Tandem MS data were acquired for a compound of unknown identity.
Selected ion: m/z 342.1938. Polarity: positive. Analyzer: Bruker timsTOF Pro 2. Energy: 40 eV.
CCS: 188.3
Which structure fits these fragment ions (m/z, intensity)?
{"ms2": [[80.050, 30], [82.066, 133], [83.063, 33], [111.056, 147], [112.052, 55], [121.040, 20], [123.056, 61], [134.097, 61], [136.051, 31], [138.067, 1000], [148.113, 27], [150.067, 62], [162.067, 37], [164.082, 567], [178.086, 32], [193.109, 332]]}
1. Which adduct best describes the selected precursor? [M+H]+
2. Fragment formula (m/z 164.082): C8H10N3O+
3. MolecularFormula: C18H23N5O2
4. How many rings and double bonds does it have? 10
5. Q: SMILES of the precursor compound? Cc1cccc(C)c1NC(=O)CN1CCN(c2ncc[nH]c2=O)CC1
